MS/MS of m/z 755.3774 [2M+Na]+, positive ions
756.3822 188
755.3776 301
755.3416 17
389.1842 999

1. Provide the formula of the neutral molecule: C22H26N2O3
2. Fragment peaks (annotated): 389.1842 C22H26N2NaO3+
3. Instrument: Bruker timsTOF Pro 2
4. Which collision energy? 20 eV
5. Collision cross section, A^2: 285.0
